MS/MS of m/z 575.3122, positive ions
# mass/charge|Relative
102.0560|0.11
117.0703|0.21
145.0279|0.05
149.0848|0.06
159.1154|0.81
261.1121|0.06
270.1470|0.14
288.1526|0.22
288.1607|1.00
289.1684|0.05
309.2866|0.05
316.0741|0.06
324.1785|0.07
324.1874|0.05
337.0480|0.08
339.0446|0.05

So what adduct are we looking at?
[2M+H]+
Elemental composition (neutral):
C17H21NO3
Groups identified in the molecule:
carboxylic acid; amide; benzene ring
Which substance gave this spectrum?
1-(4,4-dimethyl-1,2,3,4-tetrahydronaphthalene-1-amido)cyclopropane-1-carboxylic acid
Canonical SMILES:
CC1(C)CCC(C(=O)NC2(C(=O)O)CC2)c2ccccc21
Instrument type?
Bruker timsTOF Pro 2
Energy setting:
20/40/60 eV combined
Collision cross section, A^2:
238.8
